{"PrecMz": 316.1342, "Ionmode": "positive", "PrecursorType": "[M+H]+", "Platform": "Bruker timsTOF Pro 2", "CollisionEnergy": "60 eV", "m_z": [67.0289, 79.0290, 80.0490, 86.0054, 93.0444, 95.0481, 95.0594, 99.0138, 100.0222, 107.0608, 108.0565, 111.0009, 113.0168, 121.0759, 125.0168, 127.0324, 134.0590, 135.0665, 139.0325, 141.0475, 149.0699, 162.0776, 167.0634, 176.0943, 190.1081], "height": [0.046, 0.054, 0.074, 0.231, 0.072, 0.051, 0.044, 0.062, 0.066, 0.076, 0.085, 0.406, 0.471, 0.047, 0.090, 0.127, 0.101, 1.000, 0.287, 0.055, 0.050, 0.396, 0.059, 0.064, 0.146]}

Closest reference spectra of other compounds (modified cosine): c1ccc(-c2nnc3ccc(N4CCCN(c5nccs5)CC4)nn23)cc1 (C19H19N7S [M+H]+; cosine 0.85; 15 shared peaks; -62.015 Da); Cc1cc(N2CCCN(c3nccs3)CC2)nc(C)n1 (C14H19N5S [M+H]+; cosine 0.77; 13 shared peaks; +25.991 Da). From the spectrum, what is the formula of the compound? C14H17N7S. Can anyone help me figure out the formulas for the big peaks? 190.1081 C9H12N5+, 162.0776 C7H8N5+, 139.0325 C6H7N2S+, 135.0665 C6H7N4+, 127.0324 C5H7N2S+, 113.0168 C4H5N2S+, 111.0009 C4H3N2S+, 86.0054 C3H4NS+. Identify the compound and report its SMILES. Cc1nnc2ccc(N3CCCN(c4nccs4)CC3)nn12.
